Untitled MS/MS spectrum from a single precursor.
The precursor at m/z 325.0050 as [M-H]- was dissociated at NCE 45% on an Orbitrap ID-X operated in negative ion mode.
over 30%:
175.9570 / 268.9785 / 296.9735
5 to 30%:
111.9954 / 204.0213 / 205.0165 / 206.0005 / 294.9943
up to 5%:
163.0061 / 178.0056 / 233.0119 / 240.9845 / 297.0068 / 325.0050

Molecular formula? C13H11ClN2O4S. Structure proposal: O=S(=O)(Nc1ccc2c(c1)OCCO2)c1ccc(Cl)nc1.
